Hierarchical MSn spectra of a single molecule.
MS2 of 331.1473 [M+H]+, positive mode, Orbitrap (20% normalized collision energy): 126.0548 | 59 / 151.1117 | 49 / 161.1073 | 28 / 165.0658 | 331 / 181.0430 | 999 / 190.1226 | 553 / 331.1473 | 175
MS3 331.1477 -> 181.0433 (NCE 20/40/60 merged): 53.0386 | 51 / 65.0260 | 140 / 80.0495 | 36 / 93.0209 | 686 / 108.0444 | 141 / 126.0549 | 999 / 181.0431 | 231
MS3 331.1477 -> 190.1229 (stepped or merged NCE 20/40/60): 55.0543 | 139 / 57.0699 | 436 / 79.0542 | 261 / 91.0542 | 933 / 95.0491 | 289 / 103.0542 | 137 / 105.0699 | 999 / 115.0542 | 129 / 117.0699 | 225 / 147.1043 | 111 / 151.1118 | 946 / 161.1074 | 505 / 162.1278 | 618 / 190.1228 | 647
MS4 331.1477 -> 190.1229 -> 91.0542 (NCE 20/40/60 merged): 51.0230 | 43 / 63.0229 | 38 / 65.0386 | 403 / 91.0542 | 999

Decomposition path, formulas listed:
C18H23N2O2S+ -(C10H14O)-> C8H9N2OS+
formula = C18H22N2O2S
name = Pyributicarb
smiles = COc1cccc(N(C)C(=S)Oc2cccc(C(C)(C)C)c2)n1
